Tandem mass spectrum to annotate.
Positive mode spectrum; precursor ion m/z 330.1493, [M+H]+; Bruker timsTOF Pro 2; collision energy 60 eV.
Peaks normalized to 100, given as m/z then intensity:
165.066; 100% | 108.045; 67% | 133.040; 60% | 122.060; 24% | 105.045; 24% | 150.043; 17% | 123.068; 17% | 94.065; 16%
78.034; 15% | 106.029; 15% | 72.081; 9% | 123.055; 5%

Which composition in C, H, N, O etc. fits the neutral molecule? C14H23N3O4S. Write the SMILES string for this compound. CCN(C(=O)NCc1ccc(OC)nc1)C(C)CS(C)(=O)=O. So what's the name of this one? 3-ethyl-3-(1-methanesulfonylpropan-2-yl)-1-[(6-methoxypyridin-3-yl)methyl]urea.
